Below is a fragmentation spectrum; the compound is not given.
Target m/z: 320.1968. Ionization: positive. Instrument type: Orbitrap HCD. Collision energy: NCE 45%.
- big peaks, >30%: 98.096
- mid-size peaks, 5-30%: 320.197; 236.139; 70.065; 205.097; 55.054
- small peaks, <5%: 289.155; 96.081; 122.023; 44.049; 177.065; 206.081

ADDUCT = [M+H]+
FORMULA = C17H25N3O3
GROUPS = amide, tertiary amine, pyridine, piperidine
SMILES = CN1CCC(NC(=O)c2ccnc(OC3CCOCC3)c2)CC1
